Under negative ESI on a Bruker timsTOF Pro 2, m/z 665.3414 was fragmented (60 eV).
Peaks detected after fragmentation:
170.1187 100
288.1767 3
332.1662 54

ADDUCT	[2M-H]-
FORMULA	C19H24FNO3
NAME	2-[1-(5-fluoro-2,3-dihydro-1H-indene-1-carbonyl)piperidin-3-yl]-2-methylpropanoic acid
SMILES	CC(C)(C(=O)O)C1CCCN(C(=O)C2CCc3cc(F)ccc32)C1
